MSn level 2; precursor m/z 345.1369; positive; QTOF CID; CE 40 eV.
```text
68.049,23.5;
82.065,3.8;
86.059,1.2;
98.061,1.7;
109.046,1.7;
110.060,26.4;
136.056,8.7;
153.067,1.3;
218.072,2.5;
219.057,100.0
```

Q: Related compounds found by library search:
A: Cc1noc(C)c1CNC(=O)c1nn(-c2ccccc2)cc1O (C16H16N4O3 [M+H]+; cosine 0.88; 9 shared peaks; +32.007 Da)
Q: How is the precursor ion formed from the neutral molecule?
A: [M+H]+
Q: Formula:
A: C17H17FN4O3
Q: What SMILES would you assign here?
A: Cc1cc(F)ccc1-n1cc(O)c(C(=O)NCc2c(C)noc2C)n1
Q: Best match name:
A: N-[(3,5-dimethyl-1,2-oxazol-4-yl)methyl]-1-(4-fluoro-2-methylphenyl)-4-hydroxy-1H-pyrazole-3-carboxamide
